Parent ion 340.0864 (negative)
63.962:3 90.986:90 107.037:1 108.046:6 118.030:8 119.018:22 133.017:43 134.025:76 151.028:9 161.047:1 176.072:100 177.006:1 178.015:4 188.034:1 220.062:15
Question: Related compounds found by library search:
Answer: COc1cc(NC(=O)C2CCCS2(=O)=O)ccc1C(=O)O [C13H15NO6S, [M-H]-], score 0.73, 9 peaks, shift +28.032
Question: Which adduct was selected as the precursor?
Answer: [M-H]-
Question: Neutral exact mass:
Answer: 341.0933
Question: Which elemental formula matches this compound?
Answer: C15H19NO6S
Question: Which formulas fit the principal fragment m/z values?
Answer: 176.072 C10H10NO2-, 134.025 C7H4NO2-, 90.986 C2H3O2S-
Question: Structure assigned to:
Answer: 3-(1,1-dioxo-1lambda6-thiolane-2-amido)-4-(propan-2-yloxy)benzoic acid
Question: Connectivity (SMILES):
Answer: CC(C)Oc1ccc(C(=O)O)cc1NC(=O)C1CCCS1(=O)=O
Question: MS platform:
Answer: Bruker timsTOF Pro 2
Question: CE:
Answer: 40 eV
Question: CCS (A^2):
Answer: 177.8
